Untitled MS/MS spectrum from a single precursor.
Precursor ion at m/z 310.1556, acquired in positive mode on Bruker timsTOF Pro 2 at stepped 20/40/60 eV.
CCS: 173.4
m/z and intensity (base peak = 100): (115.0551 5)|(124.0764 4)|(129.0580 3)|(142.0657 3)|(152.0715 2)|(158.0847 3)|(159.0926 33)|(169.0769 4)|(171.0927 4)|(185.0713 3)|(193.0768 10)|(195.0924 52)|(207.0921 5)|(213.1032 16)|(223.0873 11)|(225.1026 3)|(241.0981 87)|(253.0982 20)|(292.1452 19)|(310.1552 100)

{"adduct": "[M+H]+", "precursor_ion": "C18H20N3O2+", "fragments": "292.1452 C18H18N3O+; 253.0982 C15H13N2O2+; 241.0981 C14H13N2O2+; 223.0873 C14H11N2O+; 213.1032 C13H13N2O+; 195.0924 C13H11N2+; 193.0768 C13H9N2+; 159.0926 C10H11N2+", "formula": "C18H19N3O2", "smiles": "Cc1ccc2cccc(NC(=O)C3CC(=O)N(C4CC4)C3)c2n1", "name": "1-cyclopropyl-N-(2-methylquinolin-8-yl)-5-oxopyrrolidine-3-carboxamide"}
